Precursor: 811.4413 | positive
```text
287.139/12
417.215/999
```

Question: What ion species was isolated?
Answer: [2M+Na]+
Question: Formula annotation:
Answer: C24H30N2O3
Question: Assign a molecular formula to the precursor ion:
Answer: C48H60N4NaO6+
Question: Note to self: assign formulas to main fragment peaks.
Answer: 417.215 C24H30N2NaO3+
Question: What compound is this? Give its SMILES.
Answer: CC(C)CC(C(=O)NC1CCCc2ccccc21)N1C(=O)C2CC=CCC2C1=O
Question: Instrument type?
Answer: Bruker timsTOF Pro 2
Question: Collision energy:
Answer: 60 eV
Question: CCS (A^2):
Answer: 287.1
